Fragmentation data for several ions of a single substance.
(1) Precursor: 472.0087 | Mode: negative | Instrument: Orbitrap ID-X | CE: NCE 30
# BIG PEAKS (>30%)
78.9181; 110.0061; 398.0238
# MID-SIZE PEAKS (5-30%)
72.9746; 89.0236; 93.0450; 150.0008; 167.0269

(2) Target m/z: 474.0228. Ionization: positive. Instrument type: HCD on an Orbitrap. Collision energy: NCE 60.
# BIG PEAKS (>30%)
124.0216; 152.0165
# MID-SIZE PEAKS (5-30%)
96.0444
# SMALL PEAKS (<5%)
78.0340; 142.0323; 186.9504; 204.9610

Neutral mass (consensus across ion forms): 473.0160 from 472.0087 as [M-H]-, 473.0155 from 474.0228 as [M+H]+
formula	C19H16BrN5O3S
fragments	from the [M+H]+ precursor, 152.0165 C7H6NOS+; 124.0216 C6H6NS+
smiles	Cn1ncc(Br)c1C(=O)Oc1cccc(C=NNC(=O)CSc2ccccn2)c1
